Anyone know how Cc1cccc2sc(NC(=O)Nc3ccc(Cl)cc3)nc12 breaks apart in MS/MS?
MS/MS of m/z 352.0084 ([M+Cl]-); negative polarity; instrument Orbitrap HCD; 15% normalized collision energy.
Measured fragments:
163.0328   807
306.0235   203
316.0305   1000
